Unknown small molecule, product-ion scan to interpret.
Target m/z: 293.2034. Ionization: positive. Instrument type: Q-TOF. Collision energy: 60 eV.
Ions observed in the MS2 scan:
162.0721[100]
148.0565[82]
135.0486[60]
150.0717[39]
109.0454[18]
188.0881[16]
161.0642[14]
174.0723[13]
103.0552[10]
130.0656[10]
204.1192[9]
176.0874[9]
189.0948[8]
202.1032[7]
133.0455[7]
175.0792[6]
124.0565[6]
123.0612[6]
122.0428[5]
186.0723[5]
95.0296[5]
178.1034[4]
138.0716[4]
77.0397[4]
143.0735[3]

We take [M+H]+, so the intact neutral weighs 293.2034 - 1.0073 = 292.1961 Da.
Of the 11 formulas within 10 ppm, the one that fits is C17H25FN2O (+3.5 ppm, RDBE 6).
Peak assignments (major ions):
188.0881 C12H11FN+, loss of C5H15NO
174.0723 C11H9FN+, loss of C6H17NO
162.0721 C10H9FN+, loss of C7H17NO
161.0642 C10H8FN+, loss of C7H18NO
150.0717 C9H9FN+, loss of C8H17NO
148.0565 C9H7FN+, loss of C8H19NO
135.0486 C8H6FN+, loss of C9H20NO
130.0656 C9H8N+, loss of C8H18FNO
109.0454 C7H6F+, loss of C10H20N2O; fluorobenzyl
For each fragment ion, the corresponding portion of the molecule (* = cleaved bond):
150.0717 *CNC(C)c1cc(F)ccc1*
148.0565 *CNC(C)c1cc(F)ccc1*
135.0486 *NC(C)c1cc(F)ccc1*
Our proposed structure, C=C(C)CNC(C)c1cc(F)ccc1N1CCC(O)CC1, matches the formula C17H25FN2O.
